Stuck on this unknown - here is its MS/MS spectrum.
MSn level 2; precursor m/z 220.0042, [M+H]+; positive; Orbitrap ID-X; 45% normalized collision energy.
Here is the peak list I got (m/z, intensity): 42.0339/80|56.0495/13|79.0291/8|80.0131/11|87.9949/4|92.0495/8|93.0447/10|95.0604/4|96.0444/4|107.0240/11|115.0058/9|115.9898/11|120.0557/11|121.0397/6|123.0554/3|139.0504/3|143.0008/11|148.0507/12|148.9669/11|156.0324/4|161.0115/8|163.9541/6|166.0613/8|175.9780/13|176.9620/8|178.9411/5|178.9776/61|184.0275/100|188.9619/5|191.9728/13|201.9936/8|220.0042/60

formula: C7H7Cl2N3O
smiles: CN1CCOc2c(Cl)nnc(Cl)c21
name: 5,8-DICHLORO-3,4-DIHYDRO-4-METHYL-2H-PYRIDAZINO[4,5-B][1,4]OXAZINE
